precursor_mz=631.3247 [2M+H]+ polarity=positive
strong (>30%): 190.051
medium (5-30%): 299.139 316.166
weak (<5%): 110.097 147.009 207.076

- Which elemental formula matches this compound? C17H21N3O3
- Precursor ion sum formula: C34H43N6O6+
- Compound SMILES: NC1CN(C(=O)c2ccc3c(c2)C(=O)NCCO3)CC12CCC2
- MS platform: Bruker timsTOF Pro 2
- Energy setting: 60 eV
- Collision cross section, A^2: 255.5
